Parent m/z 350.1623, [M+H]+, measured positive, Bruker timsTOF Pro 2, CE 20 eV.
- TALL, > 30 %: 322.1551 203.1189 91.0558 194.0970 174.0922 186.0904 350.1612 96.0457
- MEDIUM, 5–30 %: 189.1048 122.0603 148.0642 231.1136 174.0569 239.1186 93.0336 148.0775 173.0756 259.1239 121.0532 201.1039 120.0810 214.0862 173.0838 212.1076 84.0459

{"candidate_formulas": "C19H19N5O2 (+3.3 ppm), C11H23N7O4S (+5.2 ppm), C14H27F4NS2 (+8.4 ppm); 51 CHNOPSFCl formulas within 10 ppm", "formula": "C19H19N5O2", "groups": "amide; lactam; benzene ring", "smiles": "O=C(Cn1nnc2ccccc21)NC1CC(=O)N(Cc2ccccc2)C1"}
